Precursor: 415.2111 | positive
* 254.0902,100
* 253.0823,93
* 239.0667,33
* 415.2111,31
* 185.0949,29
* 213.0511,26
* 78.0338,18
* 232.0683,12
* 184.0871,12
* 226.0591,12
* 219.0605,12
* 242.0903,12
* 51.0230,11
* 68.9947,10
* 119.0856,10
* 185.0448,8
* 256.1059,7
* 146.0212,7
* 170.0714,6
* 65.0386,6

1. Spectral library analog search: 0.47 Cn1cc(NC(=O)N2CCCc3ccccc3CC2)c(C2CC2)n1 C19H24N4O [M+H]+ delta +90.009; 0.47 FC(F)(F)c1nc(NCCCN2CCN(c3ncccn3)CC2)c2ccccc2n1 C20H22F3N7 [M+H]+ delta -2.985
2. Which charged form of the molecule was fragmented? [M+H]+
3. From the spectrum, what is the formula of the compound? C23H25F3N4
4. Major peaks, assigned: 254.0902 C12H11F3N3+, 232.0683 C12H8F2N3+, 226.0591 C10H7F3N3+, 185.0949 C11H11N3+, 184.0871 C11H10N3+
5. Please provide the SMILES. FC(F)(F)c1c(CN2CCC(c3ccccc3)CC2)ccn2c(CC3CC3)nnc12
6. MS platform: Orbitrap ID-X, MSn scans merged into one pseudo-MS2
7. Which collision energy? merged NCE 20/40/45/60
